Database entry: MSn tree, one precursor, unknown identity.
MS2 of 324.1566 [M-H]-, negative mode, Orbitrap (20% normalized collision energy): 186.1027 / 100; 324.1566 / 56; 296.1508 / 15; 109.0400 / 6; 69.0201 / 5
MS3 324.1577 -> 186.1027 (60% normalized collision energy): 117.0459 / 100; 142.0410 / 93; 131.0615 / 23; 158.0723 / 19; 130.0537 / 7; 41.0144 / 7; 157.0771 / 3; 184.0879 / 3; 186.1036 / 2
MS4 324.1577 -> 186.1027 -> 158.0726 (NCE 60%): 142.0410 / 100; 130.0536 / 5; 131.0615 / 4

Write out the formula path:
C16H18N7O- -(C5H6N4O)-> C11H12N3- -(C2H4)-> C9H8N3-
formula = C16H19N7O
smiles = O=C(CCCn1cnnn1)N1CCCC1c1nc2ccccc2[nH]1
